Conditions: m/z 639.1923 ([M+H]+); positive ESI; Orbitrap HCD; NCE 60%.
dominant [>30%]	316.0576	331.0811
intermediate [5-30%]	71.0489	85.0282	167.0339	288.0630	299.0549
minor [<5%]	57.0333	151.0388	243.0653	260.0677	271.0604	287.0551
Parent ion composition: C29H35O16+. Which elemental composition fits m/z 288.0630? C15H12O6+. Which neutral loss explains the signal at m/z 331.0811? C12H20O9. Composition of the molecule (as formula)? C29H34O16. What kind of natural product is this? Shikimates and Phenylpropanoids > Flavonoids > Flavonols. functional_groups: phenol, alcohol, methoxy, glycoside, benzene ring. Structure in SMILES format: OC1C(C)OC(OCC2OC(Oc3c(-c4ccc(OC)c(O)c4)oc4cc(OC)cc(O)c4c3=O)C(O)C(O)C2O)C(O)C1O. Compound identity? Ombuoside. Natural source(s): Gynostemma pentaphyllum.
